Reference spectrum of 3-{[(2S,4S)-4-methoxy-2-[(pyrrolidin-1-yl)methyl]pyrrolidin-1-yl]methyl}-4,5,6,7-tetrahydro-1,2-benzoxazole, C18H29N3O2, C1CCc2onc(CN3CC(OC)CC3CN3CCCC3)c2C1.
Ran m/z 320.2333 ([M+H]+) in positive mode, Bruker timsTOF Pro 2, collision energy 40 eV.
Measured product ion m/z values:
121.066[44]
126.092[31]
148.077[24]
177.103[100]
180.104[57]
190.124[22]
217.134[27]
249.161[36]
